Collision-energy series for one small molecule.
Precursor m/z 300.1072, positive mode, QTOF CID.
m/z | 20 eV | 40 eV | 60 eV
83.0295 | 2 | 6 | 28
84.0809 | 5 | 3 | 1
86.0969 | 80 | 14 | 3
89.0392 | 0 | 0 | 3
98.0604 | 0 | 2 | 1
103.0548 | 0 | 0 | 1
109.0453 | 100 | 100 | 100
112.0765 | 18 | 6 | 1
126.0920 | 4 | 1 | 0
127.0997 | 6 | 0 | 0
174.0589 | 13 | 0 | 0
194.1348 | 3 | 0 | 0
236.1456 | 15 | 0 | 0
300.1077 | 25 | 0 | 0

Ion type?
[M+H]+
Formula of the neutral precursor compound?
C14H18FNO3S
Structure, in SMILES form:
CCN(C(=O)CS(=O)(=O)Cc1cccc(F)c1)C1CC1
